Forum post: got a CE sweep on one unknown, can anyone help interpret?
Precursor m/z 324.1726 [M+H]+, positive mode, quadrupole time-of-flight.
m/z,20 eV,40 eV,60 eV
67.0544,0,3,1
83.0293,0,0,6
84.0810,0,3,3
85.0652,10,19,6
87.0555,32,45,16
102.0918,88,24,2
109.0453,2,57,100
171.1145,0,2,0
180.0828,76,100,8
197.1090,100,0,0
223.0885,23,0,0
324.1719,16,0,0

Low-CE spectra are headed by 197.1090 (C10H14FN2O+); high-CE spectra are headed by 109.0453 (C7H6F+).
1. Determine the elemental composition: C16H22FN3O3
2. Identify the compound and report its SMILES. O=C(Cc1ccc(F)cc1)NCCNC(=O)NCC1CCCO1
